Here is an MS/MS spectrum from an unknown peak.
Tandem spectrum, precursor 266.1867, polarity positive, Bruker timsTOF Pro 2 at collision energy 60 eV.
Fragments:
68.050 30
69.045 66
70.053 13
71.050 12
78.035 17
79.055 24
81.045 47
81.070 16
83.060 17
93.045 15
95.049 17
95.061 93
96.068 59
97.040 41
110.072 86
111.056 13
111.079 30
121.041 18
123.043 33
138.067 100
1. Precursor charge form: [M+H]+
2. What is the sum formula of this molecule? C14H23N3O2
3. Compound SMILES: Cc1nn(C)cc1NC(=O)C1CCCOC1C(C)C
